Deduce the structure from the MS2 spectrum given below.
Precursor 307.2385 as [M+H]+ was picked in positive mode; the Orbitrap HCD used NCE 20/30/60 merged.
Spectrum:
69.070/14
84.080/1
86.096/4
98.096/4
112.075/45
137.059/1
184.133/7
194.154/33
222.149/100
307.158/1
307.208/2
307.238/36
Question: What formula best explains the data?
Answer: C18H30N2O2
Question: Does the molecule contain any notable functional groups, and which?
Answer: amide, piperidine
Question: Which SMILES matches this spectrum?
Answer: O=C(C1CCC(C(=O)N2CCCCC2)CC1)N1CCCCC1
Question: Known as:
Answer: 1-{[4-(1-piperidinylcarbonyl)cyclohexyl]carbonyl}piperidine
